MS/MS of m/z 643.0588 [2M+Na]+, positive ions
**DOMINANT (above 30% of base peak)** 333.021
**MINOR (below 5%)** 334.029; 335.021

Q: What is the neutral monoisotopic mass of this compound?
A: 310.0336
Q: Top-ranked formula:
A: C12H8F2N4O2S
Q: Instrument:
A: Bruker timsTOF Pro 2
Q: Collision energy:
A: 20 eV
